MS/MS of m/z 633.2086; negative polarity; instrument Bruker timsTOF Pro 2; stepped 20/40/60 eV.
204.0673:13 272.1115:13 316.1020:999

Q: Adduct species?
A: [2M-H]-
Q: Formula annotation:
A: C17H19NO3S
Q: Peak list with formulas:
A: 316.1020 C17H18NO3S-
Q: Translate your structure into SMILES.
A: Cc1scc(C(=O)Nc2ccc(CC(C)C(=O)O)cc2)c1C
